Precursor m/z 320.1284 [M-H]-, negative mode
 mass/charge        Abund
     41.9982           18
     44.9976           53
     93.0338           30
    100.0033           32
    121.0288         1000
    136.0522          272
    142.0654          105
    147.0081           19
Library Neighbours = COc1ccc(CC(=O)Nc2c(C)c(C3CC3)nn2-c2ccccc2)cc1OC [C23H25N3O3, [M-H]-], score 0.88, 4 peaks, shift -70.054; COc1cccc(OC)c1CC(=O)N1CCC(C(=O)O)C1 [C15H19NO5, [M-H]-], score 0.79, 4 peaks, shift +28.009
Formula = C20H19NO3
Fragments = 142.0654 C10H8N-; 136.0522 C8H8O2-; 121.0288 C7H5O2-
Smiles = COc1ccc(CC(=O)Nc2cccc3ccccc23)cc1OC
Instrument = Orbitrap ID-X
Collision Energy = 60% (normalized)
